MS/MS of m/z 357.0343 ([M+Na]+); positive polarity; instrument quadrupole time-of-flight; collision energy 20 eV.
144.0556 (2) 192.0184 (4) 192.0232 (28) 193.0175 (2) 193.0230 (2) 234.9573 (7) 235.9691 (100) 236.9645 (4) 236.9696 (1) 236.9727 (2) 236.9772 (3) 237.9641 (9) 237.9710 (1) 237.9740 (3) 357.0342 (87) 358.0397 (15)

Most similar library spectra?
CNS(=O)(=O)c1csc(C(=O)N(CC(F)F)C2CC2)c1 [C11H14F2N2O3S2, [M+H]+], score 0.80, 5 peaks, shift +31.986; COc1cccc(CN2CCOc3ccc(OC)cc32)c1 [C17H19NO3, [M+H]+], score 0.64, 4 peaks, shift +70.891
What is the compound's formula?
C15H14N2O3S2
Deduce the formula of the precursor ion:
C15H14N2NaO3S2+
Major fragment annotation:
235.9691 C7H5N2NaO2S2+
Deduced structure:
c1cc(-c2nc(CS(=O)Cc3cccc(OC)c3)no2)cs1
Proposed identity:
3-{[(3-methoxyphenyl)methanesulfinyl]methyl}-5-(thiophen-3-yl)-1,2,4-oxadiazole
